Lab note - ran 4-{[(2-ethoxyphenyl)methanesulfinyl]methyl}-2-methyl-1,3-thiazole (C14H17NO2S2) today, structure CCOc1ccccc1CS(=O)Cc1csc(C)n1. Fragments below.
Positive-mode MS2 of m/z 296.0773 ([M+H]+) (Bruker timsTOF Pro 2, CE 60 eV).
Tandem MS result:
Abundant [over 30%] | 91.055
Less abundant [5 to 30%] | 107.050 79.056 77.040
Low abundance [up to 5%] | 135.081 115.055 113.030 105.071
